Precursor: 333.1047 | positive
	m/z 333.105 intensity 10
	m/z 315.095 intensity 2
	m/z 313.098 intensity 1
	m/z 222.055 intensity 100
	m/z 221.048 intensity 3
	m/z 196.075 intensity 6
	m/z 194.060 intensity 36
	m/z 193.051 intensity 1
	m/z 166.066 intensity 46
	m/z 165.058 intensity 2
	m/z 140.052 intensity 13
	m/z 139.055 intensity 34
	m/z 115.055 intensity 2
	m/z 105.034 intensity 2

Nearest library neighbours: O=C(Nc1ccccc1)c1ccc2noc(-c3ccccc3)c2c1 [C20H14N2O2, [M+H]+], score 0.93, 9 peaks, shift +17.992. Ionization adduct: [M+H]+. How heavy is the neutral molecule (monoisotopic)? 332.0972. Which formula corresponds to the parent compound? C17H14F2N2O3. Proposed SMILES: O=C(NCC(F)(F)CO)c1ccc2noc(-c3ccccc3)c2c1. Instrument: Bruker timsTOF Pro 2. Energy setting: stepped 20/40/60 eV. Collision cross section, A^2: 179.4.
